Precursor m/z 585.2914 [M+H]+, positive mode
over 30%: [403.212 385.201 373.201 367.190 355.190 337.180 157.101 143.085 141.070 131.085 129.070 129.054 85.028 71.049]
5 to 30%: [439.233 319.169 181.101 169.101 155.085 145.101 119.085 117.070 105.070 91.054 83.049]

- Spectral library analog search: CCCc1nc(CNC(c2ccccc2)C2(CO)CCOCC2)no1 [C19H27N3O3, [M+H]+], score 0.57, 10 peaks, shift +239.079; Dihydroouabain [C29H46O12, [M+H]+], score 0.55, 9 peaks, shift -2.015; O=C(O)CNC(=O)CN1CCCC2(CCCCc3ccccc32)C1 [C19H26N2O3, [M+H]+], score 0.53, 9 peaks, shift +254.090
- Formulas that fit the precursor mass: C29H44O12 (+1.4 ppm), C34H38ClFN6 (+1.8 ppm), C23H46Cl2F4N6S (+4.0 ppm); 220 CHNOPSFCl formulas within 5 ppm
- Composition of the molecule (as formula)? C29H44O12
- Structure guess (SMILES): CC1OC(OC2CC(O)C3(CO)C4C(O)CC5(C)C(C6=CC(=O)OC6)CCC5(O)C4CCC3(O)C2)C(O)C(O)C1O
- Name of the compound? ouabain
- Reported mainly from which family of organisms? Apocynaceae
- Instrument: Orbitrap ID-X
- Which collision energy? merged NCE 15/20/60
